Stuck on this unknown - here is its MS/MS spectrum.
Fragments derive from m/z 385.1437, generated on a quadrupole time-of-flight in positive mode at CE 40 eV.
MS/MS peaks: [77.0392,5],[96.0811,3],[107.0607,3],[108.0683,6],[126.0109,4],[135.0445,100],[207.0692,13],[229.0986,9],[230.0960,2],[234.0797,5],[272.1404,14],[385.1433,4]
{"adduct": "[M+H]+", "neutral_mass": "384.1353", "fragments": "272.1404 C15H18N3O2+; 207.0692 C11H12ClN2+; 108.0683 C6H8N2+", "formula": "C20H21ClN4O2", "groups": "methoxy, tertiary amine, benzene ring, pyridine, piperidine, aryl chloride", "name": "3-chloro-2-({4-[5-(2-methoxyphenyl)-1,2,4-oxadiazol-3-yl]piperidin-1-yl}methyl)pyridine", "smiles": "COc1ccccc1-c1nc(C2CCN(Cc3ncccc3Cl)CC2)no1"}
